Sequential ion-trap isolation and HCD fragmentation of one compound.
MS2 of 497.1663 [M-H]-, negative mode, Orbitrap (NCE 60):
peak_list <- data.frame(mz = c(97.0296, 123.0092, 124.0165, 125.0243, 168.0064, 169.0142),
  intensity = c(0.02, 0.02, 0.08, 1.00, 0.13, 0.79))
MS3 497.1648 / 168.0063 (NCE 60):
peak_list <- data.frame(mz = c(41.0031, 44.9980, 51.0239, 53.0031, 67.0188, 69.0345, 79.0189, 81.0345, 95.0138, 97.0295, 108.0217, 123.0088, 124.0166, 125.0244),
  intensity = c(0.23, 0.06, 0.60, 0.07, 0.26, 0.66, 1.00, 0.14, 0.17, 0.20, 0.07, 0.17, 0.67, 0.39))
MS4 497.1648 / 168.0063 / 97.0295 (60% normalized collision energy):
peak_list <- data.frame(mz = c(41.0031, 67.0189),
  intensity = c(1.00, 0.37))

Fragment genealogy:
C23H29O12-, minus C16H25O7 gives C7H4O5-
FORMULA	C23H30O12
SMILES	CC(C)(O)C1CC=C(C(=O)OCC2OC(Oc3cc(C(=O)O)cc(O)c3O)C(O)C(O)C2O)CC1
NAME	cypellocarpin A
REPORTED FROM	Eucalyptus globulus, Eucalyptus cypellocarpa, Eucalyptus camaldulensis
